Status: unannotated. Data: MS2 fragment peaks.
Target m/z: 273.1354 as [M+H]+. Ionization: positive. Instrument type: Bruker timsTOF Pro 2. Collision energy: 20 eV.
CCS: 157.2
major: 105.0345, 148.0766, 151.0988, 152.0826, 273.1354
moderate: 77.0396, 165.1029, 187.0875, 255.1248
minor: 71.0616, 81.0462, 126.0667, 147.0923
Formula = C14H16N4O2
Smiles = O=C(Cn1cccn1)NCCNC(=O)c1ccccc1
Name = N-[2-(phenylformamido)ethyl]-2-(1H-pyrazol-1-yl)acetamide
